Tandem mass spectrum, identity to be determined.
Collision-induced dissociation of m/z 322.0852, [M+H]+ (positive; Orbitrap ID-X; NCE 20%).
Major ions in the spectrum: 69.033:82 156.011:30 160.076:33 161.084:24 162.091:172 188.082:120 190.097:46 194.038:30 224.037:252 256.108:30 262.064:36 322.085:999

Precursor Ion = C14H16N3O4S+
Fragments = 262.064 C12H12N3O2S+; 224.037 C10H10NO3S+; 162.091 C10H12NO+; 160.076 C10H10NO+; 69.033 C4H5O+
Formula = C14H15N3O4S
Smiles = Cc1cc(NS(=O)(=O)c2ccc(NC(=O)C3CC3)cc2)no1
